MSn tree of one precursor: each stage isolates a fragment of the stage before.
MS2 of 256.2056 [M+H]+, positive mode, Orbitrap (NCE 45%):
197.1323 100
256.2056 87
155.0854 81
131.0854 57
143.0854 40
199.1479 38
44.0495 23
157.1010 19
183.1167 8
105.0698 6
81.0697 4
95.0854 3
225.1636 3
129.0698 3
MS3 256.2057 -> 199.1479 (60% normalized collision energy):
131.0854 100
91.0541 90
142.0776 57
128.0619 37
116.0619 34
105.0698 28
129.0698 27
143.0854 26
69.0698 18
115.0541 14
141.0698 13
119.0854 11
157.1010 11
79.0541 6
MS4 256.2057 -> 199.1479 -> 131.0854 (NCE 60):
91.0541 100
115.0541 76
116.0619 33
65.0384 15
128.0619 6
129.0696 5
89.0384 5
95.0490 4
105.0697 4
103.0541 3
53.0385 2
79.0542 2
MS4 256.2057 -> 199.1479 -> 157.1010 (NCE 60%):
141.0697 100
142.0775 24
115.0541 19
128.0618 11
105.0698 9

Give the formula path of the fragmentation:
C18H26N+ -(C3H7N)-> C15H19+ -(C5H8)-> C10H11+
C18H26N+ -(C3H7N)-> C15H19+ -(C3H6)-> C12H13+
Formula: C18H25N
Name: N,3-Dimethylmorphinan
Smiles: Cc1ccc2c(c1)C13CCCCC1C(C2)N(C)CC3
